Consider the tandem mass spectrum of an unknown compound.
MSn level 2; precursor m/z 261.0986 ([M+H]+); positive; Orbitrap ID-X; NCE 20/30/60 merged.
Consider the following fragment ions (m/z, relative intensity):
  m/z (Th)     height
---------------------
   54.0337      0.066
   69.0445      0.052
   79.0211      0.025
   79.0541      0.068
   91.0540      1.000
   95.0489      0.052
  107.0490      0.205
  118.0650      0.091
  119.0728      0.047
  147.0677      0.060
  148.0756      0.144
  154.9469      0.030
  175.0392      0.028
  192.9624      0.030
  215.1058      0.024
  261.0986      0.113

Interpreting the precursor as [M+H]+ gives M = 261.0986 - 1.0073, i.e. 260.0913 Da.
5 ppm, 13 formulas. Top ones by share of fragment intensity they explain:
C12H12N4O3 +1.5 ppm, 96%
C9H13FN4O4 -2.9 ppm, 96%
C12H20O2S2 +3.3 ppm, 70%
C7H13ClN8O +4.8 ppm, 77%
C10H17N2O4P -4.9 ppm, 93%
Parsimony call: C12H12N4O3 (+1.5 ppm, RDBE 9) beats C9H13FN4O4, which covers the fragments equally but needs more heteroatom kinds.
Fragments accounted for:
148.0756 C9H10NO+, loss of C3H3N3O2
118.0650 C8H8N+, loss of C4H5N3O3
91.0540 C7H7+, loss of C5H6N4O3; benzyl/tropylium
79.0541 C6H7+, loss of C6H6N4O3
54.0337 C3H4N+, loss of C9H9N3O3
Bond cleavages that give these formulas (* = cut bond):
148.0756 *CC(=O)NCc1ccccc1
91.0540 *Cc1ccccc1
79.0541 *c1ccccc1
Answer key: Benznidazole (C12H12N4O3); SMILES O=C(Cn1ccnc1[N+](=O)[O-])NCc1ccccc1
Identify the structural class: Organic nitro compounds
